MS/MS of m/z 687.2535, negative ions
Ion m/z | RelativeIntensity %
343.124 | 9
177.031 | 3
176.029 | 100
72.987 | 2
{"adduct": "[2M-H]-", "formula": "C17H20N4O2S", "fragments": "176.029 C8H6N3S-", "smiles": "O=C(Nc1nnc(-c2ccccc2)s1)NC1(C2CCCCO2)CC1", "instrument": "Bruker timsTOF Pro 2", "collision_energy": "60 eV", "ccs": "278.9"}
